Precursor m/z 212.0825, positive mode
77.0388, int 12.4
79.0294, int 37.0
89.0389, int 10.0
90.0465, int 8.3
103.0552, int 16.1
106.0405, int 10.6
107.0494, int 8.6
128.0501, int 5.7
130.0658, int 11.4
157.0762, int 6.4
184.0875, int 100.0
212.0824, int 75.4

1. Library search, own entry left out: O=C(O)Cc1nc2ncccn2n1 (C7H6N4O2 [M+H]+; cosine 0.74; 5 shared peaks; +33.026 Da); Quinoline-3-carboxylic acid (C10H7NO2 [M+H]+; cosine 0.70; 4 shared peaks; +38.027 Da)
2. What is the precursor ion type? [M+H-CH3OH]+
3. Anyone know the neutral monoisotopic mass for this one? 243.1008
4. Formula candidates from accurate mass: C5H15ClFN7O (+1.5 ppm), C13H13N3O2 (+2.7 ppm), C11H18NO3P (-4.1 ppm); 14 CHNOPSFCl formulas within 10 ppm
5. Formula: C13H13N3O2
6. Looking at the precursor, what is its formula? C12H10N3O+
7. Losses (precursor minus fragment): CO (carbon monoxide) to 184.0875
8. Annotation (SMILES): COC(C(=O)Nc1cnccn1)c1ccccc1
9. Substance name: (2R)-2-methoxy-2-phenyl-N-(pyrazin-2-yl)acetamide
10. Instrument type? Bruker timsTOF Pro 2
11. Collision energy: stepped 20/40/60 eV
12. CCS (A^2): 144.1
